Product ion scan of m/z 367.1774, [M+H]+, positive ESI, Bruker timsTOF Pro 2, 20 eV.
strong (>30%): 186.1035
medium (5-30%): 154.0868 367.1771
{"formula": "C20H22N4O3", "smiles": "c1(NC(=O)CNc2cc(-n3cccn3)ccc2C)cc(OC)ccc1OC"}
